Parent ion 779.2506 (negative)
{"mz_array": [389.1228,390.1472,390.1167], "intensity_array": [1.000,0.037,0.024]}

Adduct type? [2M-H]-. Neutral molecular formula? C19H17F3N4O2. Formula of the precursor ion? C38H33F6N8O4-. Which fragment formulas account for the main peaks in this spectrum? 389.1228 C19H16F3N4O2-. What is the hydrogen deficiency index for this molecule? 12. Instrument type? Bruker timsTOF Pro 2. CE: 20 eV. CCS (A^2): 269.3.
